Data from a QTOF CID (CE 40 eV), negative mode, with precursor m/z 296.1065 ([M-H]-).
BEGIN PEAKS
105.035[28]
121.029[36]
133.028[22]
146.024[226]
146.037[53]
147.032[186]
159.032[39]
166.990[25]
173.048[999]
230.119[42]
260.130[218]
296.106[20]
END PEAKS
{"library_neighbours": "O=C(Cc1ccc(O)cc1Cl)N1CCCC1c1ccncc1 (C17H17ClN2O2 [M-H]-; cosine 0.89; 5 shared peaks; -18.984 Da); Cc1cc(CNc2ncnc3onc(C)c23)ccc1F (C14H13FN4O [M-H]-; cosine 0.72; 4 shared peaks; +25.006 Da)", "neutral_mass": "297.1132", "candidate_formulas": "C15H20ClNO3 (+2.0 ppm), C9H15N9OS (+5.9 ppm), C8H14F3N7O2 (-7.8 ppm), C9H18F2N5O2P (-9.6 ppm); 31 CHNOPSFCl formulas within 10 ppm", "formula": "C15H20ClNO3", "fragments": "260.130 C15H18NO3-; 230.119 C14H16NO2-; 173.048 C10H7NO2-; 159.032 C9H5NO2-; 147.032 C8H5NO2-; 146.024 C8H4NO2-; 121.029 C7H5O2-", "smiles": "Oc1ccc(CC(=O)N2CCCC(C)C2CO)c(Cl)c1"}
